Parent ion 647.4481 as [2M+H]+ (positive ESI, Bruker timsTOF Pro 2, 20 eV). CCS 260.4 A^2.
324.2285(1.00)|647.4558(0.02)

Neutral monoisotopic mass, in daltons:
323.2209
Formula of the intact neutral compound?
C17H29N3O3
Unsaturation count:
5
